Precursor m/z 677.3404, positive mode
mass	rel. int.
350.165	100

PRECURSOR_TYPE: [2M+Na]+. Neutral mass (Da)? 327.1758. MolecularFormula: C16H23F2N3O2. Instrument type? Bruker timsTOF Pro 2. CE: 20 eV. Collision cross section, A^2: 247.3.
